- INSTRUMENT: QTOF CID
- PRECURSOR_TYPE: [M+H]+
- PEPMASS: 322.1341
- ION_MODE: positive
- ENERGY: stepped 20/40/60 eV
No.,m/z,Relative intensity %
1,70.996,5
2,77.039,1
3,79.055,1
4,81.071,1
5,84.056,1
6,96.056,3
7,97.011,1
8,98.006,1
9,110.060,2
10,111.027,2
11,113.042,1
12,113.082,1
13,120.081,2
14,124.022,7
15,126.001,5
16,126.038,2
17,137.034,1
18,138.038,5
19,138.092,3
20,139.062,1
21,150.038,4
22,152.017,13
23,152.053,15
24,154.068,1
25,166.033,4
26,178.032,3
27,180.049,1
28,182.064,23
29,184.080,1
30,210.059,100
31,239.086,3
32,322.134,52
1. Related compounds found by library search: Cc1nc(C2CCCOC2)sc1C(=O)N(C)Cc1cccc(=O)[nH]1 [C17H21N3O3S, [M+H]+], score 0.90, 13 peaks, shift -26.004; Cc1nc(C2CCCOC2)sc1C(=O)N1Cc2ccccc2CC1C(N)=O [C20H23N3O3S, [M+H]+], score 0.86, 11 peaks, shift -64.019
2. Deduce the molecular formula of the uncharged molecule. C14H19N5O2S
3. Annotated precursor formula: C14H20N5O2S+
4. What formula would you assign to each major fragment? 210.059 C10H12NO2S+, 182.064 C9H12NOS+, 152.053 C8H10NS+, 152.017 C7H6NOS+, 124.022 C6H6NS+
5. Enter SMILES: Cc1nc(C2CCCOC2)sc1C(=O)NCc1nncn1C
6. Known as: 4-methyl-N-[(4-methyl-4H-1,2,4-triazol-3-yl)methyl]-2-(oxan-3-yl)-1,3-thiazole-5-carboxamide
